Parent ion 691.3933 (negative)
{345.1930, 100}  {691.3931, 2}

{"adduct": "[2M-H]-", "neutral_mass": "346.2005", "formula": "C18H26N4O3", "fragments": "345.1930 C18H25N4O3-", "instrument": "Bruker timsTOF Pro 2", "collision_energy": "20 eV", "ccs": "263.4"}
